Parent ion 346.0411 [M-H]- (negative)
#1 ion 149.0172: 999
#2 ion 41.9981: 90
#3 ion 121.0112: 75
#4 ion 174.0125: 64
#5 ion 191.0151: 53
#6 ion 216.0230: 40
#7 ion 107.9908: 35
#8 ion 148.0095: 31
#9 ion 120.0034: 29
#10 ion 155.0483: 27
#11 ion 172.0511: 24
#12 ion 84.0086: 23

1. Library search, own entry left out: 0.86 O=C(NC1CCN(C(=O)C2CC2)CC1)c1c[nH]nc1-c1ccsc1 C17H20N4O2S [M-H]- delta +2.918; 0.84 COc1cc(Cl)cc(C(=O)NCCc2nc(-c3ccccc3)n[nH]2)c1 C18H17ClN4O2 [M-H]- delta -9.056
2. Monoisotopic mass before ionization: 347.0495
3. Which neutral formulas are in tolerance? C12H13NO11 (-1.4 ppm), C10H19Cl2N3O4S (+3.0 ppm), C16H14ClN3O2S (-3.3 ppm); 51 CHNOPSFCl formulas within 5 ppm
4. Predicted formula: C16H14ClN3O2S
5. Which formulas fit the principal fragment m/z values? 174.0125 C8H4N3S-; 149.0172 C7H5N2S-; 41.9981 CNO-
6. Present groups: amide; alcohol; benzene ring; thiophene; pyrazole; aryl chloride
7. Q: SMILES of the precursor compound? O=C(NCC(O)c1cccc(Cl)c1)c1cn[nH]c1-c1ccsc1
8. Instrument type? Orbitrap ID-X
9. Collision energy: NCE 60
